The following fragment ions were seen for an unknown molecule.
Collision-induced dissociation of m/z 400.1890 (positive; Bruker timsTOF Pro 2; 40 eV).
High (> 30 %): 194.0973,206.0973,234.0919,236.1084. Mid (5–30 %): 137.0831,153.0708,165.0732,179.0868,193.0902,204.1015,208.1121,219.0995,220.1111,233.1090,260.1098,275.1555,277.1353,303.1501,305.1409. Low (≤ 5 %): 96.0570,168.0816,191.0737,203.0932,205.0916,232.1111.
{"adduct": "[M+H]+", "formula": "C22H21N7O", "smiles": "Cc1c(C(=O)N2CCn3cnnc3C2C)nnn1-c1ccc(-c2ccccc2)cc1"}
